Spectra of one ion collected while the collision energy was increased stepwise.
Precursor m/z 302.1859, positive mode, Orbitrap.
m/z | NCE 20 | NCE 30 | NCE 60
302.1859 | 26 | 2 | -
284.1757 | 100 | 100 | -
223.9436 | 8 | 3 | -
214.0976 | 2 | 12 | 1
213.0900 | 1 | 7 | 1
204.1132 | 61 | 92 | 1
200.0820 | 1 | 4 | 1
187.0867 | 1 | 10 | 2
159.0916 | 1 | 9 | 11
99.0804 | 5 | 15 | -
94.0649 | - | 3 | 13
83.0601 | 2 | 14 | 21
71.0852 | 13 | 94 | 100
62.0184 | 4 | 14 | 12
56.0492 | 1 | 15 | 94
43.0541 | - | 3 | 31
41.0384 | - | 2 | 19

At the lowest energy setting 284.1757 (C17H22N3O+) is the base peak; at the highest, 71.0852 (C5H11+) is.
{"adduct": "[M+H]+", "formula": "C17H23N3O2", "smiles": "CCCC(C)C(=O)Nc1c(C)n(C)n(-c2ccccc2)c1=O"}
